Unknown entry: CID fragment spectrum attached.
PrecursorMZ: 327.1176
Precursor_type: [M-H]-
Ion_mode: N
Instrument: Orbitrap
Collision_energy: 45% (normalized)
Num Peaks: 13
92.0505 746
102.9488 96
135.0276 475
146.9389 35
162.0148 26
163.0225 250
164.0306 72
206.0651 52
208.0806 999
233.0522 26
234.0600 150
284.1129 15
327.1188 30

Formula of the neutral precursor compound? C18H20N2O2S. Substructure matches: amide, benzene ring, thiophene. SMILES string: CN(C)C(=O)c1cc2c(s1)CCC(C(=O)Nc1ccccc1)C2. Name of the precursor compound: N2,N2-DIMETHYL-N5-PHENYL-4,5,6,7-TETRAHYDRO-1-BENZOTHIOPHENE-2,5-DICARBOXAMIDE.
